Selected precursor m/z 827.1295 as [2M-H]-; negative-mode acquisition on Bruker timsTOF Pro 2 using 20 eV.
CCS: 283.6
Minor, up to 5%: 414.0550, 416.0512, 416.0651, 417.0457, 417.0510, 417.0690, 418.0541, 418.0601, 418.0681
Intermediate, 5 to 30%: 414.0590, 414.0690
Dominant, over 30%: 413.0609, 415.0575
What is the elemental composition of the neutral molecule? C17H20Cl2N4O2S.
